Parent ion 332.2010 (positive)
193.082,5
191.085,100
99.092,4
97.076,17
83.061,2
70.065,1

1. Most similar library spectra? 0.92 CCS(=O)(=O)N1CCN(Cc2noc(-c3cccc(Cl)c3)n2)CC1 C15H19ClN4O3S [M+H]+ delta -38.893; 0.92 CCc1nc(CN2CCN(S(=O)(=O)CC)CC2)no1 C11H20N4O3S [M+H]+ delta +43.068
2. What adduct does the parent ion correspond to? [M+H]+
3. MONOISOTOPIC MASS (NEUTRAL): 331.1930
4. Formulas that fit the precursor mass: C15H29N3O3S (+2.3 ppm), C13H26FN7S (-5.2 ppm), C17H30ClNO3 (+7.0 ppm); 22 CHNOPSFCl formulas within 10 ppm
5. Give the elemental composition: C15H29N3O3S
6. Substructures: amide; tertiary amine; sulfonamide; piperazine
7. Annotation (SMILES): CCS(=O)(=O)N1CCN(CC(=O)NC2CCCCCC2)CC1
8. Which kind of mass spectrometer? Bruker timsTOF Pro 2
9. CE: 40 eV
10. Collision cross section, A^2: 188.5
